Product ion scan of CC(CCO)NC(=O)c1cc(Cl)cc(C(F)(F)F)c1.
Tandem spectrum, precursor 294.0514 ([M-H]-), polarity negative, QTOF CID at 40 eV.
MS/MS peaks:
{178.987; 999 C7H3ClF3- / 70.029; 85 C3H4NO-}
Collision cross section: 171.2
